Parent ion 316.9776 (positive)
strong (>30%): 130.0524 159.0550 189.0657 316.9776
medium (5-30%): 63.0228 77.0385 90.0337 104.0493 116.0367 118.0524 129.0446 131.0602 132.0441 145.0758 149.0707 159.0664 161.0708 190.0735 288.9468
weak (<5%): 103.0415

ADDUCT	[M+H]+
FORMULA	C10H9IN2O2
FRAGMENTS	190.0735 C10H10N2O2+, 189.0657 C10H9N2O2+, 159.0550 C9H7N2O+, 130.0524 C8H6N2+, 129.0446 C8H5N2+
NEUTRAL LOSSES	I (an iodine radical) to 190.0735, HI (hydrogen iodide) to 189.0657
DIAGNOSTIC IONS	77.0385 = phenyl
RDBE	7
GROUPS	ester, methoxy, benzene ring, pyrazole
NAME	Methyl 3-iodo-2-methyl-2H-indazole-6-carboxylate
SMILES	COC(=O)c1ccc2c(I)n(C)nc2c1
INSTRUMENT	Orbitrap ID-X, MSn scans merged into one pseudo-MS2
COLLISION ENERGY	stepped or merged NCE 20/40/45/60
